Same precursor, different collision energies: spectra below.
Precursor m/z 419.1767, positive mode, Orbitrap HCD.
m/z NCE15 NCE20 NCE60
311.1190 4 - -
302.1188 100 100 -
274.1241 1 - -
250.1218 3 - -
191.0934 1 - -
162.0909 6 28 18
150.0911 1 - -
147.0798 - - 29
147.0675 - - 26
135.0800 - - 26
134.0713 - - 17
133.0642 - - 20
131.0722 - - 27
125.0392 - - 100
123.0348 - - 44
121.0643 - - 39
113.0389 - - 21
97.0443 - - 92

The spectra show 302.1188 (C17H17FNO3+) as the strongest signal at low energy, with 125.0392 (C7H6FO+) taking its place at high energy.
adduct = [M+H]+
fragments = 302.1188 C17H17FNO3+; 162.0909 C10H12NO+; 147.0675 C9H9NO+; 135.0800 C9H11O+; 133.0642 C9H9O+; 131.0722 C9H9N+; 125.0392 C7H6FO+; 121.0643 C8H9O+
formula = C25H23FN2O3
smiles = COc1ccc(C(CNC(=O)COc2ccc(F)cc2)c2c[nH]c3ccccc23)cc1
